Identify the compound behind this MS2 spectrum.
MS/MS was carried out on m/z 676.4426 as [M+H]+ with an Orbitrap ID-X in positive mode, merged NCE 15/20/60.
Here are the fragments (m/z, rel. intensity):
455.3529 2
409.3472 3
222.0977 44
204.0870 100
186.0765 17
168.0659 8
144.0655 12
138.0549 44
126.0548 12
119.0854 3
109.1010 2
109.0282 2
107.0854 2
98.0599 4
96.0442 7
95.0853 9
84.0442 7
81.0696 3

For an [M+H]+ ion, the uncharged species has mass 676.4426 - 1.0073 = 675.4353 Da.
Of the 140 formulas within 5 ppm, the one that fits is C38H61NO9 (+1.0 ppm, RDBE 9).
The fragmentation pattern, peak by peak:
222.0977 C8H16NO6+, loss of C30H46O3
204.0870 C8H14NO5+, loss of C30H48O4; HexNAc oxonium
186.0765 C8H12NO4+, loss of C30H50O5
168.0659 C8H10NO3+, loss of C30H52O6
144.0655 C6H10NO3+, loss of C32H52O6
138.0549 C7H8NO2+, loss of C31H54O7
126.0548 C6H8NO2+, loss of C32H54O7
96.0442 C5H6NO+, loss of C33H56O8
95.0853 C7H11+, loss of C31H51NO9
Give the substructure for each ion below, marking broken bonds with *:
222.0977 *OC1OC(CO)C(O)C(O)C1NC(C)=O
204.0870 *C1OC(CO)C(O)C(O)C1NC(C)=O
Origin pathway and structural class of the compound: Terpenoids / Triterpenoids
Natural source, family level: Fabaceae
It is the C38H61NO9 compound drawn as CC(=O)NC1C(OC2CCC3(C)C(CCC4(C)C3CC=C3C5CC(C)(C)CCC5(C(=O)O)C(O)CC34C)C2(C)C)OC(CO)C(O)C1O.
